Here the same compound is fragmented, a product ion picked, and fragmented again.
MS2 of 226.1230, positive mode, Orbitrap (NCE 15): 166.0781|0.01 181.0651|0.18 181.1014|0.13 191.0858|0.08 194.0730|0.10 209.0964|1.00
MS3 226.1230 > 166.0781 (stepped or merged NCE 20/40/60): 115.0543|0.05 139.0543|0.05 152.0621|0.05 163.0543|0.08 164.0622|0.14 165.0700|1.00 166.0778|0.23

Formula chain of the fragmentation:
C15H16NO+ -(C2H6NO)-> C13H10+
{"adduct": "[M+H]+", "formula": "C15H15NO", "smiles": "NC1CC1c1ccc(-c2cccc(O)c2)cc1", "name": "OG-L002"}
